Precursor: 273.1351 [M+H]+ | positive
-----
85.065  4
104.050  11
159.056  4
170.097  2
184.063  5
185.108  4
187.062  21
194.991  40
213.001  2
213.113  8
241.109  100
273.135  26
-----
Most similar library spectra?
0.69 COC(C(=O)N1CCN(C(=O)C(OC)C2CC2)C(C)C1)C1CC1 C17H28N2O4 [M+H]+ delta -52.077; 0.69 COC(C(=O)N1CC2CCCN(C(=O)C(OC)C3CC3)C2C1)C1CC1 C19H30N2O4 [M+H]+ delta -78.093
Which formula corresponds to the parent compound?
C14H16N4O2
MS2 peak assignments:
241.109 C13H13N4O+, 213.113 C12H13N4+, 187.062 C9H7N4O+, 85.065 C5H9O+
NEUTRAL_LOSSES:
CH4O (methanol) to 241.109
Structure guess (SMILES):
COC(C(=O)Nc1cn(-c2ccccc2)nn1)C1CC1
Which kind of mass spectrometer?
Orbitrap ID-X
CE:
NCE 15
